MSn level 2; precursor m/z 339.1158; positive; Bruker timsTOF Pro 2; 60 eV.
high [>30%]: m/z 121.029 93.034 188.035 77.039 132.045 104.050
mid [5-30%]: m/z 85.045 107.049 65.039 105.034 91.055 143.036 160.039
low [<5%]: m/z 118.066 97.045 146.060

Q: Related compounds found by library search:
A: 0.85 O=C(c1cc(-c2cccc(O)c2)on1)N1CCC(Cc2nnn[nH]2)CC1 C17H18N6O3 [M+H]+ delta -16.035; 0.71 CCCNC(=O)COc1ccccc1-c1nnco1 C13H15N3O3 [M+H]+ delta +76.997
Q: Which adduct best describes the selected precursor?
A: [M+H]+
Q: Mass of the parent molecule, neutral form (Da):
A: 338.1078
Q: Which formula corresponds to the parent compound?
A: C16H16F2N2O4
Q: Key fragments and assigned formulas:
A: 188.035 C10H6NO3+; 93.034 C6H5O+; 77.039 C6H5+
Q: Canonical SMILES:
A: O=C(c1cc(-c2cccc(O)c2)on1)N1CCC(F)(F)C(CO)C1
Q: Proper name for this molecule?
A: 3-{3-[4,4-difluoro-3-(hydroxymethyl)piperidine-1-carbonyl]-1,2-oxazol-5-yl}phenol
